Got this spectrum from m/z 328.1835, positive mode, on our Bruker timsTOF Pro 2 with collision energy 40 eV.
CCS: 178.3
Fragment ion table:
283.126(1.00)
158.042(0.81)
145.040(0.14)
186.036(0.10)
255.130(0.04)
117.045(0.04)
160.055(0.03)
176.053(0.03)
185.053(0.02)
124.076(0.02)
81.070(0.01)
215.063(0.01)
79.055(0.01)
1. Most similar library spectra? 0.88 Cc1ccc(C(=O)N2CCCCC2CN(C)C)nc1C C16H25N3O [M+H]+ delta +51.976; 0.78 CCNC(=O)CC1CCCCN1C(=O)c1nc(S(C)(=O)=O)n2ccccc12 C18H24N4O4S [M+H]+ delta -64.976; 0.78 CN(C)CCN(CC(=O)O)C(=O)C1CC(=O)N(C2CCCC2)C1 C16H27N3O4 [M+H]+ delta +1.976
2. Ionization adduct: [M+H]+
3. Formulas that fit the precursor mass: C16H23F2N3O2 (+1.2 ppm), C21H26ClN (+2.6 ppm), C11H24ClF2N7 (+3.8 ppm), C16H26FN3OS (-5.6 ppm), C15H31Cl2NO2 (+9.3 ppm); 30 CHNOPSFCl formulas within 10 ppm
4. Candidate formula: C16H23F2N3O2
5. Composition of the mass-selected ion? C16H24F2N3O2+
6. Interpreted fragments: 283.126 C14H17F2N2O2+; 186.036 C8H6F2NO2+; 158.042 C7H6F2NO+
7. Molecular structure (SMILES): CN(C)CC1CCCCN1C(=O)c1cc(OCC(F)F)ccn1
